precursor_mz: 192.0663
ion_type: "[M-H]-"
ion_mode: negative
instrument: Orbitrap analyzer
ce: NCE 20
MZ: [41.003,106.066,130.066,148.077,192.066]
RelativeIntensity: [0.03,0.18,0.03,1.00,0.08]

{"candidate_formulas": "C8H13F2NS (-0.5 ppm), C10H11NO3 (-1.6 ppm), C5H12ClN5O (+2.8 ppm)", "formula": "C10H11NO3", "neutral_losses": "CO2 (carbon dioxide) to 148.077", "rdbe": "6", "smiles": "CC(=O)Nc1cccc(C(=O)O)c1C", "name": "3-ACETAMIDO-2-METHYLBENZOIC ACID"}
